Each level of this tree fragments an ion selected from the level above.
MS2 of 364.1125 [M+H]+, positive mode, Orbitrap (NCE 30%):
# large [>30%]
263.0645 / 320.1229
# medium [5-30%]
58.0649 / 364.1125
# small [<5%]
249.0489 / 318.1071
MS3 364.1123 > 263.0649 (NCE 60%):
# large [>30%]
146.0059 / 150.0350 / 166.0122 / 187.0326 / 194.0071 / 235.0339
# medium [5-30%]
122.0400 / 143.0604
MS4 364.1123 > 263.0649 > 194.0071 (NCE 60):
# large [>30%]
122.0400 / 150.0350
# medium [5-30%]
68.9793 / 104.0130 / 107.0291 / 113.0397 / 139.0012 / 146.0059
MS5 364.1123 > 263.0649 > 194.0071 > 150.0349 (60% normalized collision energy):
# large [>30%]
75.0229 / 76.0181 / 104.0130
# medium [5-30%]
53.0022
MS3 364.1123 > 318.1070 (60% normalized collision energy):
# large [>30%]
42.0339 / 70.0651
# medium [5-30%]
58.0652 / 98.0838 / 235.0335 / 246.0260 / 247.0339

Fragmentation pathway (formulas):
C17H19FN3O3S+ -(C4H7NO2)-> C13H12FN2OS+ -(C4H7N)-> C9H5FNOS+ -(CS)-> C8H5FNO+
C17H19FN3O3S+ -(CH2O2)-> C16H17FN3OS+
FORMULA	C17H18FN3O3S
CLASS	Organoheterocyclic compounds > Quinolines and derivatives > Quinoline carboxylic acids
SMILES	O=C(O)c1cn2c3c(c(N4CCN(C)CC4)c(F)cc3c1=O)SCC2
NAME	Rufloxacin
